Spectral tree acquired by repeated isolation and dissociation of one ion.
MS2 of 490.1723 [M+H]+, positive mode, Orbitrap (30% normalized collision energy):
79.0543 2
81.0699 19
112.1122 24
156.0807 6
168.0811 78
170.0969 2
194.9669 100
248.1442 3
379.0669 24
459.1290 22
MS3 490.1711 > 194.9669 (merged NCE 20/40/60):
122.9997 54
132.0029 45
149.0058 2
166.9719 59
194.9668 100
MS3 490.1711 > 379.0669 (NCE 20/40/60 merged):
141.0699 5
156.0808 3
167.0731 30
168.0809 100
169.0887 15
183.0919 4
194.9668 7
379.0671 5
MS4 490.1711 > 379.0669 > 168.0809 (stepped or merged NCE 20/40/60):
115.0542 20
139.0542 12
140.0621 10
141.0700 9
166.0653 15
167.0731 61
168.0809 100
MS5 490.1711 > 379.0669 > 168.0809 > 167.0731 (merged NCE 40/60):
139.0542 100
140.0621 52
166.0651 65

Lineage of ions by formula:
C28H29ClN3OS+ -(C19H25N3)-> C9H4ClOS+
C28H29ClN3OS+ -(C7H13N)-> C21H16ClN2OS+ -(C9H6ClNOS)-> C12H10N+ -(H)-> C12H9N+
Which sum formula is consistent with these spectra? C28H28ClN3OS. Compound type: Organoheterocyclic compounds > Pyridines and derivatives > Phenylpyridines. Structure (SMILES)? CNC1CCC(N(Cc2cccc(-c3ccncc3)c2)C(=O)c2sc3ccccc3c2Cl)CC1.
